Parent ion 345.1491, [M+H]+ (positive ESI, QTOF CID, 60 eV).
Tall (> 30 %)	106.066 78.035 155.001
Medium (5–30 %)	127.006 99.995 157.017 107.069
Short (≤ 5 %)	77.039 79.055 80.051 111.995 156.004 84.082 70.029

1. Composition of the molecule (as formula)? C18H21ClN4O
2. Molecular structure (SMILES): CC(Nc1ncc(C(=O)N2CCCCC2)cc1Cl)c1ccccn1
